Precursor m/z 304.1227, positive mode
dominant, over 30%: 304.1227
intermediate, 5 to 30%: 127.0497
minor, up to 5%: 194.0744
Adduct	[M+H]+
Formula	C14H17N5OS
Smiles	Cn1cnc(C(=O)N2CC3CN(c4nccs4)CC3C2)c1
Name	2-[5-(1-methyl-1H-imidazole-4-carbonyl)-octahydropyrrolo[3,4-c]pyrrol-2-yl]-1,3-thiazole
Instrument	Orbitrap ID-X
Collision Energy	NCE 20%
